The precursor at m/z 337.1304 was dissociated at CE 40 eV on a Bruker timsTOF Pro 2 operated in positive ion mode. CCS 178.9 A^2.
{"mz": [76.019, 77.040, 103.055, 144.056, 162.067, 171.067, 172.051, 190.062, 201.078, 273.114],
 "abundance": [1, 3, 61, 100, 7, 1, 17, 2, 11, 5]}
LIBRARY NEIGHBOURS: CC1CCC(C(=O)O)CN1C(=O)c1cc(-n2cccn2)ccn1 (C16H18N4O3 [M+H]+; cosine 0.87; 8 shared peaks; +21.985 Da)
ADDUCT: [M+H]+
CANDIDATE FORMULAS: C18H16N4O3 (+2.6 ppm), C9H22ClFN4O6 (+5.8 ppm), C11H23ClF2N2O5 (-9.6 ppm); 66 CHNOPSFCl formulas within 10 ppm
FORMULA: C18H16N4O3
FRAGMENTS: 172.051 C9H6N3O+, 144.056 C8H6N3+, 103.055 C8H7+
GROUPS: carboxylic acid, amide, benzene ring, pyridine, pyrazole
SMILES: O=C(NCC(C(=O)O)c1ccccc1)c1cc(-n2cccn2)ccn1
